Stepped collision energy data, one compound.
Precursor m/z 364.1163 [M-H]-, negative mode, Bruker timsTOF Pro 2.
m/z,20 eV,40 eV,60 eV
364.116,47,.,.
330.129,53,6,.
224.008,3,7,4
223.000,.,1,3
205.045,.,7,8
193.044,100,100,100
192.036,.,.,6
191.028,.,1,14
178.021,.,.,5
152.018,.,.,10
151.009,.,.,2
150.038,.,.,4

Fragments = 193.044 C9H9N2OS-; 191.028 C9H7N2OS-
Formula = C17H23N3O2S2
Smiles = Cc1sc2nc(CSCC(=O)NC3CCCCC3)[nH]c(=O)c2c1C
